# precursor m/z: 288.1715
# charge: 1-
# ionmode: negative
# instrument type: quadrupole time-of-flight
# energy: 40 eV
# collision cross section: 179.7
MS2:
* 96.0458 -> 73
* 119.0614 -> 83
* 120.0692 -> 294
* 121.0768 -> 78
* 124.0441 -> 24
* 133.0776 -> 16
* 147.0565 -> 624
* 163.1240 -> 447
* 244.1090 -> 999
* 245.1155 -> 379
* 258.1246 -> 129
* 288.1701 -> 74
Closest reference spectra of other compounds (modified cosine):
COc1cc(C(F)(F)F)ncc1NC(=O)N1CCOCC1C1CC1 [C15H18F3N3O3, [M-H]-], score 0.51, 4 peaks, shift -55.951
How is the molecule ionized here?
[M-H]-
Formula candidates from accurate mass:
C16H23N3O2 (-0.9 ppm), C11H23F4N3O (+3.6 ppm), C9H20FN9O (+4.5 ppm), C12H19N9 (+8.4 ppm); 10 CHNOPSFCl formulas within 10 ppm
Which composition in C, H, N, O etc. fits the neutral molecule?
C16H23N3O2
Interpreted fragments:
258.1246 C14H16N3O2-; 244.1090 C13H14N3O2-; 163.1240 C10H15N2-; 147.0565 C8H7N2O-; 121.0768 C7H9N2-; 120.0692 C7H8N2-; 119.0614 C7H7N2-; 96.0458 C5H6NO-
Write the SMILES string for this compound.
CC(C)N(C)c1cccc(NC(=O)C2CCCC(=O)N2)c1
